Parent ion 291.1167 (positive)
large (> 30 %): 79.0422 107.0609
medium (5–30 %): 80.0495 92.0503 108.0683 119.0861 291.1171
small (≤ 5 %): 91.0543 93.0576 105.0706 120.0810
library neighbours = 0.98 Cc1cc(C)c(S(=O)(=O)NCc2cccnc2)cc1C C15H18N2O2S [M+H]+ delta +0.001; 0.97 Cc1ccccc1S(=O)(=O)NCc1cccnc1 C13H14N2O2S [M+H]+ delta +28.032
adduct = [M+H]+
candidate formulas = C15H15F5 (+0.1 ppm), C9H17F3N2O5 (+1.6 ppm), C15H18N2O2S (+1.8 ppm), C14H20ClFO3 (+3.2 ppm), C17H19ClO2 (+7.1 ppm); 37 CHNOPSFCl formulas within 10 ppm
formula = C15H18N2O2S
smiles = Cc1ccc(S(=O)(=O)NCc2cccnc2)c(C)c1C
instrument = Bruker timsTOF Pro 2
collision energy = 40 eV
ccs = 172.0
